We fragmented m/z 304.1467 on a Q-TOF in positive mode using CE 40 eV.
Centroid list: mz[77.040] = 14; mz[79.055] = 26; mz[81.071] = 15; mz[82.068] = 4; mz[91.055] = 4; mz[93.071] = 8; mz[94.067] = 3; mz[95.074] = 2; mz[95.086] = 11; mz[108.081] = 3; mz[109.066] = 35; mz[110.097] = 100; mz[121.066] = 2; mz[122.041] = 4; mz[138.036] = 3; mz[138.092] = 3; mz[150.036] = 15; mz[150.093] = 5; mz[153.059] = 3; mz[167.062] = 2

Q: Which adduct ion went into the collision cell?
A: [M+H]+
Q: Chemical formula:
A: C16H18FN3O2
Q: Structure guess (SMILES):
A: O=C(NCc1noc2ccc(F)cc12)C1NCC12CCCC2
Q: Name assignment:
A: N-[(5-fluoro-1,2-benzoxazol-3-yl)methyl]-2-azaspiro[3.4]octane-1-carboxamide
